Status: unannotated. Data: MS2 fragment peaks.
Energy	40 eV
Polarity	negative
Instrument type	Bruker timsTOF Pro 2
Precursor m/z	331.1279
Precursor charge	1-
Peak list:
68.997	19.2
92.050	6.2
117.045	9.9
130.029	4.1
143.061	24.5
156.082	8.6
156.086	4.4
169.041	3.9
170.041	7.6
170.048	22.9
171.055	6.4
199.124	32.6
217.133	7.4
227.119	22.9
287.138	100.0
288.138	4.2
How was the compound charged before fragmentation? [M-H]-
Which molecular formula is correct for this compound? C15H19F3N2O3
Structure, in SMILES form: Cc1ncc(C(=O)O)cc1C(=O)NC(CC(C)(C)C)C(F)(F)F
